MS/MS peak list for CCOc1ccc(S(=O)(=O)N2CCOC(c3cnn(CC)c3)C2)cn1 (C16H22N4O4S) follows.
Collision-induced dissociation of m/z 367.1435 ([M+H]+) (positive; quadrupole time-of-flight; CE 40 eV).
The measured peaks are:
77.0388 17
94.0295 8 C5H4NO+
97.0771 10 C5H9N2+
107.0377 10
109.0769 14 C6H9N2+
121.0743 11 C7H9N2+
122.0608 20 C7H8NO+
123.0925 16 C7H11N2+
125.0719 12 C6H9N2O+
135.0874 9
139.0878 9 C7H11N2O+
150.1035 100 C8H12N3+
164.1186 10 C9H14N3+
176.0022 14
181.1217 50
186.0224 16 C7H8NO3S+
